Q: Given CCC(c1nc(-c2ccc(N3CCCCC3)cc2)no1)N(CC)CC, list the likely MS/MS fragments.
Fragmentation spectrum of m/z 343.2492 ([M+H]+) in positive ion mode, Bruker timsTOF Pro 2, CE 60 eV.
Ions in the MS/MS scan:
m/z          Abund (%)    annotation
======================================
86.096       22           C5H12N+
99.105       2            C6H13N+
102.035      4            C7H4N+
104.050      9            C7H6N+
114.128      80           C7H16N+
119.061      7            C7H7N2+
131.061      100
146.070      2            C8H8N3+
147.055      2            C8H7N2O+
174.066      11           C9H8N3O+
187.124      13
